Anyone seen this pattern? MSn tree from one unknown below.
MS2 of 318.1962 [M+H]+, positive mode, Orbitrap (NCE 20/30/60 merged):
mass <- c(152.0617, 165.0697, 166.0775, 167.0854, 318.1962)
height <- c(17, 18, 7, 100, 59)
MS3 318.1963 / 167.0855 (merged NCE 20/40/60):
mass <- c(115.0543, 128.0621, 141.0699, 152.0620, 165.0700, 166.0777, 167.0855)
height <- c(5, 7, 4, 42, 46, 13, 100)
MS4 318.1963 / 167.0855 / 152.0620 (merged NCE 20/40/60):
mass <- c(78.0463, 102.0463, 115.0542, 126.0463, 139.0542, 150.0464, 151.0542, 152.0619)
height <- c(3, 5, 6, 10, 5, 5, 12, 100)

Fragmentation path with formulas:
C21H24N3+, minus C8H13N3 gives C13H11+, minus CH3 gives C12H8+
{"formula": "C21H23N3", "smiles": "Cc1cnn(CC2CN(C(c3ccccc3)c3ccccc3)C2)c1"}
